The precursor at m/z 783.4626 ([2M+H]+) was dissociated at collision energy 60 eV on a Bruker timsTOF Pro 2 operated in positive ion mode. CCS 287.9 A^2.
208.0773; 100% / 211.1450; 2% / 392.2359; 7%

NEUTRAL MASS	391.2271
FORMULA	C21H30FN3O3
FRAGMENTS	208.0773 C11H11FNO2+
RDBE	8
SMILES	N1(C(=O)c2ccc(N3CCOCC3)c(F)c2)CCC(C(=O)N(C)C(C)C)CC1
NAME	1-[3-fluoro-4-(morpholin-4-yl)benzoyl]-N-methyl-N-(propan-2-yl)piperidine-4-carboxamide
